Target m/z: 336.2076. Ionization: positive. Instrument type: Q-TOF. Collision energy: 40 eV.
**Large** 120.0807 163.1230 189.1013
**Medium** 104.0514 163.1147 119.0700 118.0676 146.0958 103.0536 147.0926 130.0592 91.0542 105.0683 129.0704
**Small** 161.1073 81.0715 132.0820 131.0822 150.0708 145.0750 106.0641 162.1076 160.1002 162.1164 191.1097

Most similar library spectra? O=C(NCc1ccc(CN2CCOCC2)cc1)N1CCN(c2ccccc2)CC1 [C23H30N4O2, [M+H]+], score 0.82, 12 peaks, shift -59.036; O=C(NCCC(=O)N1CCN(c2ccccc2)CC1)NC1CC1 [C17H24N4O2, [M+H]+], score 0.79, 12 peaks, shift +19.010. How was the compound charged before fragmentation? [M+H]+. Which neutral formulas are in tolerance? C8H24F3N9O2 (-0.5 ppm), C21H25N3O (+1.7 ppm), C14H22FN9 (+6.3 ppm); 19 CHNOPSFCl formulas within 10 ppm. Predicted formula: C21H25N3O. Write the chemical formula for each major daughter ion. 189.1013 C11H13N2O+, 163.1230 C10H15N2+, 120.0807 C8H10N+. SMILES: O=C(NCC1(c2ccccc2)CC1)N1CCN(c2ccccc2)CC1.
